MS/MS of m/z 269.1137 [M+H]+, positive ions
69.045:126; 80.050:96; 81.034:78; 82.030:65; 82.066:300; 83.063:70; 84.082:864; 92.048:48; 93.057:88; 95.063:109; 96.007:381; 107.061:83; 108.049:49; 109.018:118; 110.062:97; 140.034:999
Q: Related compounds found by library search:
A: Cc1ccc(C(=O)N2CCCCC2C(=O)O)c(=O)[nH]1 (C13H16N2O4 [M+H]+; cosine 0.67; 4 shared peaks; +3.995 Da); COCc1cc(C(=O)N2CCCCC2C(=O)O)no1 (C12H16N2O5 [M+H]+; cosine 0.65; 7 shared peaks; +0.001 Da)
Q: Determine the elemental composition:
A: C12H16N2O5
Q: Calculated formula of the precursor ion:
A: C12H17N2O5+
Q: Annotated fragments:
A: 110.062 C6H8NO+; 109.018 C5H3NO2+; 107.061 C6H7N2+; 93.057 C6H7N+; 84.082 C5H10N+; 82.066 C5H8N+; 82.030 C4H4NO+; 80.050 C5H6N+
Q: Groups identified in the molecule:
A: carboxylic acid; amide; methoxy
Q: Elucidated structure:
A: COCc1cc(C(=O)N(C2CC2)C(C)C(=O)O)no1
Q: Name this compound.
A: 2-{N-cyclopropyl-1-[5-(methoxymethyl)-1,2-oxazol-3-yl]formamido}propanoic acid
Q: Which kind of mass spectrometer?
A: Bruker timsTOF Pro 2
Q: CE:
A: 60 eV
Q: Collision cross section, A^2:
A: 158.3
